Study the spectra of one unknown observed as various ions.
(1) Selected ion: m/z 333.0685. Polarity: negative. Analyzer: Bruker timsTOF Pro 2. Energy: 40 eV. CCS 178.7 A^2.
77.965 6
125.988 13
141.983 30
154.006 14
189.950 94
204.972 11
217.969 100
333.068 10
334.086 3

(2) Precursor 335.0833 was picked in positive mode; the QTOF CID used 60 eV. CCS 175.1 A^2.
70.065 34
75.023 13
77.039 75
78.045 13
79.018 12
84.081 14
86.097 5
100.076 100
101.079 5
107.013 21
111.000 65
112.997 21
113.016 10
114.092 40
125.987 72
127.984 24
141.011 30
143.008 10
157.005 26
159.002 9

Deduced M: 334.0758 from 333.0685 as [M-H]-, 334.0760 from 335.0833 as [M+H]+.
{"formula": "C13H19ClN2O4S", "fragments": "from the [M-H]- precursor, 217.969 C7H5ClNO3S-, 189.950 C6H3ClO3S-, 77.965 NO2S-", "smiles": "COc1cc(S(=O)(=O)NCCN2CCOCC2)ccc1Cl"}
